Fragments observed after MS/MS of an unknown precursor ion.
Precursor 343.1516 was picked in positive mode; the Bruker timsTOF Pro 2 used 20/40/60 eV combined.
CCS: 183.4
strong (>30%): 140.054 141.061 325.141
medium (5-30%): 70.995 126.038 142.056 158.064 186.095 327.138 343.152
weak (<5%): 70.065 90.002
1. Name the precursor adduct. [M+H]+
2. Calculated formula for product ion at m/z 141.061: C7H11NS+
3. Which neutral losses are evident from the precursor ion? H2O (water) to 325.141
4. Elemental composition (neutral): C16H26N2O2S2
5. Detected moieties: amide; thiazole
6. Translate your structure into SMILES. C1CC(C)CCC1NC(=O)CS(=O)Cc1csc(C(C)C)n1
